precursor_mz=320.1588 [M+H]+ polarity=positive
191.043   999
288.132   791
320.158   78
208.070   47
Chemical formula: C14H20F3N3O2. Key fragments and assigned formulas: 288.132 C13H17F3N3O+; 208.070 C7H9F3N3O+; 191.043 C7H6F3N2O+. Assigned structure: COC1(C(C)NC(=O)c2cn(CC(F)(F)F)nc2C)CCC1. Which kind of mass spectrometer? Bruker timsTOF Pro 2. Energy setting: 20 eV. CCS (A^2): 171.2.
